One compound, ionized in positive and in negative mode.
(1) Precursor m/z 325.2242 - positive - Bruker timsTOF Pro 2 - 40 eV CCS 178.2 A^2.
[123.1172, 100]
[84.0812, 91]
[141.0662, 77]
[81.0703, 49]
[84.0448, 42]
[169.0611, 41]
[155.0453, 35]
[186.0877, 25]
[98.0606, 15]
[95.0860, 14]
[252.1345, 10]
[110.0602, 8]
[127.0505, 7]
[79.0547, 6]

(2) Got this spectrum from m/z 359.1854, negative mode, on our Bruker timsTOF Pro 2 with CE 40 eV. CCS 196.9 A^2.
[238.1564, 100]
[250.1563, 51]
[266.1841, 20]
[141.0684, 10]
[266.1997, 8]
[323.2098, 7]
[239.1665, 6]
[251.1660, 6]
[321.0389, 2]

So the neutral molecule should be 324.2169 from 325.2242 as [M+H]+, 324.2160 from 359.1854 as [M+Cl]-.
State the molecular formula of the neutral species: C16H28N4O3
What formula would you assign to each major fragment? from the [M+H]+ precursor, 141.0662 C6H9N2O2+; 123.1172 C9H15+; 84.0812 C5H10N+; 84.0448 C4H6NO+; 81.0703 C6H9+
Name: 3-(1-methyl-2,6-dioxopiperidin-3-yl)-1-(2,2,6,6-tetramethylpiperidin-4-yl)urea
Inferred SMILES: CN1C(=O)CCC(NC(=O)NC2CC(C)(C)NC(C)(C)C2)C1=O
